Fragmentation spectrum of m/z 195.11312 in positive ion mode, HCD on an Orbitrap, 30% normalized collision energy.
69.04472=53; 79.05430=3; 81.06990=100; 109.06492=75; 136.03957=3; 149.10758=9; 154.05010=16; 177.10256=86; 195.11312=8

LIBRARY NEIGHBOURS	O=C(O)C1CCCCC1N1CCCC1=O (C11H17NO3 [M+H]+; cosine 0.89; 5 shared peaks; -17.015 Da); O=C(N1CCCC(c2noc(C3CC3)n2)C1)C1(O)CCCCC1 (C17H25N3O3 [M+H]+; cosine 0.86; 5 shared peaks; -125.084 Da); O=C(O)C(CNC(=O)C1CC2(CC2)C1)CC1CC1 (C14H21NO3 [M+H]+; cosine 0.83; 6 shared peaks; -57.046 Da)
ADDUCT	[M+H]+
NEUTRAL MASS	194.1055
CANDIDATE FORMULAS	C10H14N2O2 (+1.6 ppm), C7H15FN2O3 (-4.3 ppm)
FORMULA	C10H14N2O2
SMILES	O=C(O)C1CCCCC1n1cccn1
